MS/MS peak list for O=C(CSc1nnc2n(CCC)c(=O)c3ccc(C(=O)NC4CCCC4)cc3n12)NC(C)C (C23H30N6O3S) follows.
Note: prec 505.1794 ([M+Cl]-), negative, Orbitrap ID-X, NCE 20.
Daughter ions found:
tall | 338.160,469.200
medium | 370.134 [C18H20N5O2S-],395.215
